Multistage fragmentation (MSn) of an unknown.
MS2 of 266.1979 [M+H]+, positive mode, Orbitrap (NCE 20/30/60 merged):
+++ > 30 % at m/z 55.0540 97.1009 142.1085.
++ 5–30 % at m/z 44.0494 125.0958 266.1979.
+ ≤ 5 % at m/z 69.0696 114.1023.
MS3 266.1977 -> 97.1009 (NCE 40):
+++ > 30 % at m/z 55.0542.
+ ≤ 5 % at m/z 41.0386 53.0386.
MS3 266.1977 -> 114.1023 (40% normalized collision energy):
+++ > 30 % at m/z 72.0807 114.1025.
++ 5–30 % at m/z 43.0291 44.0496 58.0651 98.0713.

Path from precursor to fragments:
C13H24N5O+ -(C6H11N5O)-> C7H13+
Assigned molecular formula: C13H23N5O
Structure, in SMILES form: CC(CN(C)C(=O)C1CCCC1(C)C)c1nn[nH]n1
